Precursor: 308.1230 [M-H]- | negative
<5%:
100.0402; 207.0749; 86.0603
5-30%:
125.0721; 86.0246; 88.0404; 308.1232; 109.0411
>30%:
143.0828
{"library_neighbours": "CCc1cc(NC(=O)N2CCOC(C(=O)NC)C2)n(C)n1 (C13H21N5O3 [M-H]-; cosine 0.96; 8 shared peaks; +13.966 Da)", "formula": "C12H18F3N3O3", "rdbe": "4", "smiles": "CNC(=O)C1CN(C(=O)NCC2(C(F)(F)F)CC2)CCO1", "name": "N2-methyl-N4-{[1-(trifluoromethyl)cyclopropyl]methyl}morpholine-2,4-dicarboxamide", "instrument": "Bruker timsTOF Pro 2", "collision_energy": "stepped 20/40/60 eV", "ccs": "164.6"}
